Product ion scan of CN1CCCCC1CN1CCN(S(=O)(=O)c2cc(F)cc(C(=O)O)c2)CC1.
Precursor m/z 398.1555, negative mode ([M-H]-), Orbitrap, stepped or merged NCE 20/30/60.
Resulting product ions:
strong (>30%): 63.9619 64.9698 260.1431 398.1554
medium (5-30%): 158.9915 354.1651
weak (<5%): 157.9837
